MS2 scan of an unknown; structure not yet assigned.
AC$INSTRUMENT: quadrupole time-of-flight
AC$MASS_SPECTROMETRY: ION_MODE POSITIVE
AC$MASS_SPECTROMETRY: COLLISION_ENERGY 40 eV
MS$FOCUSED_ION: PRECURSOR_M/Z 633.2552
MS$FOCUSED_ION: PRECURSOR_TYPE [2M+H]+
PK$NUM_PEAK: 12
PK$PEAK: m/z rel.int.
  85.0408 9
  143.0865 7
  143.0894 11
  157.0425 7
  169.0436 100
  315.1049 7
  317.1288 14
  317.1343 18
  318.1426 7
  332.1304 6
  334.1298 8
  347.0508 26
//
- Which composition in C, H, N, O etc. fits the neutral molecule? C17H20N2O2S
- Predicted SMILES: O=C(NCc1ccsc1)NCC1CCOC1c1ccccc1
